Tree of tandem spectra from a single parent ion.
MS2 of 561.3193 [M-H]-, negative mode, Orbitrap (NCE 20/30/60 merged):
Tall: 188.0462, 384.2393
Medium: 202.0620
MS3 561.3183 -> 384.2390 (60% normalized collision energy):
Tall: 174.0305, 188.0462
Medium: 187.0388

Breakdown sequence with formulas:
C31H41N6O4- -(C10H11NO2)-> C21H30N5O2-
- Elemental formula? C31H42N6O4
- Class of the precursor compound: Piperazines
- Best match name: Tandutinib
- SMILES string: COc1cc2c(N3CCN(C(=O)Nc4ccc(OC(C)C)cc4)CC3)ncnc2cc1OCCCN1CCCCC1
